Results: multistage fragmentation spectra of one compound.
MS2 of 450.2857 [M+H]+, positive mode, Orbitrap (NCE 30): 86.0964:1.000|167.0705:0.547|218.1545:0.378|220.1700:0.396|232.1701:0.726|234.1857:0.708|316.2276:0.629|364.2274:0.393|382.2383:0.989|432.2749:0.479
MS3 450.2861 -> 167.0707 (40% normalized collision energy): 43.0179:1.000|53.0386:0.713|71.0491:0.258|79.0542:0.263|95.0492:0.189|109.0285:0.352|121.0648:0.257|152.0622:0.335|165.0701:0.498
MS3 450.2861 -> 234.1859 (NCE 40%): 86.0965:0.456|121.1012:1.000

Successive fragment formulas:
C25H40NO6+ -(C16H29NO3)-> C9H11O3+
C25H40NO6+ -(C10H16O5)-> C15H24NO+
Formula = C25H39NO6
Class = Isoindoles and derivatives / Isoindolines
Np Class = Alkaloids / Pseudoalkaloids
Smiles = OC(CCC(C)=CC1C=C(C)C(C)C2C(CC(C)C)NC(=O)C12O)C(O)C=CC(=O)OC
Name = Amiaspochalasin I
Main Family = Trichocomaceae
